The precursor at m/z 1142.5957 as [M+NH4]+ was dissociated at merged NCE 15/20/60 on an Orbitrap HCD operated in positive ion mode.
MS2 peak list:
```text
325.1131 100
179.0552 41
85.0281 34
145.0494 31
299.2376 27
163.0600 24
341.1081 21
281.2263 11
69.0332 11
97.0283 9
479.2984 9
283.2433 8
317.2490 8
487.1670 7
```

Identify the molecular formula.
C53H88O25
Report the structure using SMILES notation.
COC1CC(OC2CCC3(C)C(=CCC4C3CCC3(C)C(C(C)O)CCC43O)C2)OC(C)C1OC1OC(C)C(OC2OC(COC3OC(COC4OC(CO)C(O)C(O)C4O)C(O)C(O)C3O)C(O)C(O)C2O)C(OC)C1O
